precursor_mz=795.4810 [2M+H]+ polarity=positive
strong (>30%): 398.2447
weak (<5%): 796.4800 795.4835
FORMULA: C23H31N3O3
INSTRUMENT: Bruker timsTOF Pro 2
COLLISION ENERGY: 20 eV
CCS: 288.4
